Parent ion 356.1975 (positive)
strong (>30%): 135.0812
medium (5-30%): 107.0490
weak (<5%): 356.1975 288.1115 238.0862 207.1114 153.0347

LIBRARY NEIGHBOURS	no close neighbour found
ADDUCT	[M+H]+
CANDIDATE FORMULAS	C20H25N3O3 (+1.8 ppm), C17H32ClF2NS (-2.8 ppm), C10H23F2N9O3 (+2.9 ppm), C14H27F2N3O5 (-4.7 ppm), C12H30ClN7OS (-5.3 ppm); 45 CHNOPSFCl formulas within 10 ppm
FORMULA	C20H25N3O3
RDBE	10
NAME	N-(4-acetamidophenyl)-2-{[(4-ethoxyphenyl)methyl](methyl)amino}acetamide
SMILES	CCOc1ccc(CN(C)CC(=O)Nc2ccc(NC(C)=O)cc2)cc1
INSTRUMENT	Bruker timsTOF Pro 2
COLLISION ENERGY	20 eV
CCS	193.2
